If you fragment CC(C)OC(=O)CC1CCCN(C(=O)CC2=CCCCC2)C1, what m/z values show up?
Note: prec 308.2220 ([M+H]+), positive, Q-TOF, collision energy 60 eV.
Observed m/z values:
67.0553 8
77.0395 9
79.0551 27
80.0501 19
81.0345 7
81.0707 37
82.0660 12
83.0498 14
83.0734 5
84.0816 13
85.0656 9
91.0548 4
93.0705 6
95.0861 22
96.0828 9
98.0966 6
108.0816 24
109.0653 14
124.0758 6
126.0919 100
